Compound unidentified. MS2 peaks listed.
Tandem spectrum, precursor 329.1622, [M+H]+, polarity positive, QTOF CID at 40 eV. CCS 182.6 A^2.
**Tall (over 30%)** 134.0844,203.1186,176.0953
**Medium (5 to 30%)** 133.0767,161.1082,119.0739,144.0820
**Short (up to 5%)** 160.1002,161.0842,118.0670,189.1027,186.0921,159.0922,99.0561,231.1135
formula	C17H20N4O3
smiles	CC(=O)N1CCc2cc(NC(C)C(=O)Nc3cc(C)on3)ccc21
